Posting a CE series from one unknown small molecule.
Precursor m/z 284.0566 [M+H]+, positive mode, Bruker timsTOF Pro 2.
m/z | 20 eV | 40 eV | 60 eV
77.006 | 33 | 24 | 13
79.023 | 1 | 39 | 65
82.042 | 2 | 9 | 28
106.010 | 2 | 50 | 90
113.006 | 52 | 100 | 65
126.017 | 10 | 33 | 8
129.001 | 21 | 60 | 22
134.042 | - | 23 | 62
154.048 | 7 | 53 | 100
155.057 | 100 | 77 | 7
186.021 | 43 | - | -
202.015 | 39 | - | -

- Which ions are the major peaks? 202.015 C5H7F3NO2S+, 186.021 C5H7F3NOS+, 154.048 C5H7F3NO+, 126.017 C3H3F3NO+, 106.010 C3H2F2NO+, 82.042 C5H6O+, 79.023 C2H7OS+, 77.006 C2H5OS+
- MolecularFormula: C10H12F3NO3S
- Give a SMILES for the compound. C(F)(F)(F)CNC(=O)C(C)S(=O)c1ccoc1C
